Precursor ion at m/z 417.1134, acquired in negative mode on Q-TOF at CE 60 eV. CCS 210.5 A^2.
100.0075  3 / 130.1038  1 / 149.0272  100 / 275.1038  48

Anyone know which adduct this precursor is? [M-H]-. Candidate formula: C20H20ClFN4O3. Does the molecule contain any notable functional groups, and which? amide; methoxy; benzene ring; indole; piperidine; aryl fluoride; aryl chloride. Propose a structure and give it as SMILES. COc1ccc(F)c2[nH]c(C(=O)NC3CCN(C(=O)c4cc(Cl)c[nH]4)CC3)cc12.
